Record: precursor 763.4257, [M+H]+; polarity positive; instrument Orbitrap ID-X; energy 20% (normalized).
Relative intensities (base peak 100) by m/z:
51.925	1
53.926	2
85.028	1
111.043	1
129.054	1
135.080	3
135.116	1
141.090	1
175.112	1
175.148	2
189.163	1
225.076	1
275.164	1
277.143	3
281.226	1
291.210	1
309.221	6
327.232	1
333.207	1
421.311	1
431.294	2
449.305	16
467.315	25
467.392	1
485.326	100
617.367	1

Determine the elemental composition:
C41H62O13
Structure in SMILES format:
O1C(C(C)C)=CC(=O)C1(C)C1C(O)CC2(C)C3CC=C4C(CCC(OC5OCC(O)C(O)C5OC5OC(C)C(O)C(O)C5O)C4(C)C)C3(C)C(=O)CC12C
What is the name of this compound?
Picfeltarraenin IA
Anyone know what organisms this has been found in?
Picria felterrae
